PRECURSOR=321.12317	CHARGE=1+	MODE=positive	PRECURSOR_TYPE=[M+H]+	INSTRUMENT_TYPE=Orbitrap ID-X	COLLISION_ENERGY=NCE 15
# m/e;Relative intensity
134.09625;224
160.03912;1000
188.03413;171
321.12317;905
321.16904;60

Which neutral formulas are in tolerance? C19H16N2O3 (-0.6 ppm), C7H16F4N8S (+1.3 ppm), C12H16N8OS (-2.8 ppm); 28 CHNOPSFCl formulas within 5 ppm. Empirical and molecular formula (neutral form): C19H16N2O3. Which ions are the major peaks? 188.03413 C10H6NO3+, 160.03912 C9H6NO2+, 134.09625 C9H12N+. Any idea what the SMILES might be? C(=O)(CN1C(=O)c2ccccc2C1=O)N1CCCc2ccccc21.
